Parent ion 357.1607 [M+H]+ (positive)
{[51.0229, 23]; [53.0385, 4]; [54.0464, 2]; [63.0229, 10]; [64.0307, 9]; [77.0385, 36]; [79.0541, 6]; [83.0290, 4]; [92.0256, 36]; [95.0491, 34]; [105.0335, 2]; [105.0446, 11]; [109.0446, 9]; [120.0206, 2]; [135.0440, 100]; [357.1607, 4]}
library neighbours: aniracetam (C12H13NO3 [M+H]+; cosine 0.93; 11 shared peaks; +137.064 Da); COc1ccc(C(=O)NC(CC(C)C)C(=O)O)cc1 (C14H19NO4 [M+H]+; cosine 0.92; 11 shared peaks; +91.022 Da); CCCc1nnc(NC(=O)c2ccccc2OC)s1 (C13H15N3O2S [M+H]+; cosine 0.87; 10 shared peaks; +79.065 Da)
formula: C20H21FN2O3
fragments: 135.0440 C8H7O2+, 95.0491 C6H7O+, 92.0256 C6H4O+, 77.0385 C6H5+, 51.0229 C4H3+
diagnostic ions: 135.0440 = methylenedioxybenzyl or methoxybenzoyl, 109.0446 = fluorobenzyl, 77.0385 = phenyl
rdbe: 11
smiles: COc1ccccc1C(=O)NCC1CC(=O)N(Cc2ccc(F)cc2)C1
instrument: Orbitrap ID-X, MSn scans merged into one pseudo-MS2
collision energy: merged NCE 20/30/40/60
